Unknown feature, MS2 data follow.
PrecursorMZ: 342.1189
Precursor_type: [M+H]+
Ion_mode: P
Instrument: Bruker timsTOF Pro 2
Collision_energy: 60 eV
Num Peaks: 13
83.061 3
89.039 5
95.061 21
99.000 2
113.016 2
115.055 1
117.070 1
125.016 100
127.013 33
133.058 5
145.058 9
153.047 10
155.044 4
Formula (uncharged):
C16H18ClF2N3O
Connectivity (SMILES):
CC(C)(C(=O)NCCc1nccn1C(F)F)c1cccc(Cl)c1
